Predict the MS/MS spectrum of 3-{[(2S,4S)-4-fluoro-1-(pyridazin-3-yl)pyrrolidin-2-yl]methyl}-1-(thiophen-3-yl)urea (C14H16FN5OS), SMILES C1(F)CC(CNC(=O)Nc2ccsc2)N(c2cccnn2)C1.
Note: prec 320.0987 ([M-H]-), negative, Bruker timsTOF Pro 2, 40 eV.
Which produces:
strong (>30%): 94.042 98.007 [C4H4NS-]
medium (5-30%): 96.999 [C4H3NS-]
weak (<5%): 120.057 [C6H6N3-] 122.037
